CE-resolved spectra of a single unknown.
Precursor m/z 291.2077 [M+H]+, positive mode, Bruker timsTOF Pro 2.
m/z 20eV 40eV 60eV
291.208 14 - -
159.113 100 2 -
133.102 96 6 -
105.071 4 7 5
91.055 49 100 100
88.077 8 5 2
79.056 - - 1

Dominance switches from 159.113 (C7H15N2O2+) to 91.055 (C7H7+) across the collision energy range.
Annotate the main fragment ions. 159.113 C7H15N2O2+; 133.102 C10H13+; 91.055 C7H7+. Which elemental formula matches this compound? C17H26N2O2. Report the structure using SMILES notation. CC(C)C(c1ccccc1)N(C)CC(=O)N1CCOCC1.
